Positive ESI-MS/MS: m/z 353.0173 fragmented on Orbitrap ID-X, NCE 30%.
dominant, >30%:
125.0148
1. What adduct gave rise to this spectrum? [M+H]+
2. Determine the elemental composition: C15H13ClN2O2S2
3. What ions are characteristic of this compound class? 125.0148 = chlorobenzyl
4. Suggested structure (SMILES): Cc1ccc2c(c1)NC(SCc1ccccc1Cl)=NS2(=O)=O
